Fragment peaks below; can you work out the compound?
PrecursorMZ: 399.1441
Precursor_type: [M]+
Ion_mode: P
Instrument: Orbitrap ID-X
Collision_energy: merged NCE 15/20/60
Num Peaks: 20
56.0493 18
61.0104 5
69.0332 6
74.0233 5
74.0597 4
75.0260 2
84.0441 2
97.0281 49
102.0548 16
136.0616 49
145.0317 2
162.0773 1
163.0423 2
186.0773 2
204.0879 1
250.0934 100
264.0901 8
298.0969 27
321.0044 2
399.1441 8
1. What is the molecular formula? C15H23N6O5S+
2. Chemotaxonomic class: 5-deoxyribonucleosides / 5-deoxy-5-thionucleosides
3. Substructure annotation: carboxylic acid, alcohol, primary amine, aniline nitrogen, imidazole, pyrimidine
4. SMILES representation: OC(=O)C(N)CC[S+](C)CC1OC(n2cnc3c(N)ncnc32)C(O)C1O
5. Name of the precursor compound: S-adenosyl-L-methionine
6. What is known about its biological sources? Homo sapiens, Arabidopsis thaliana
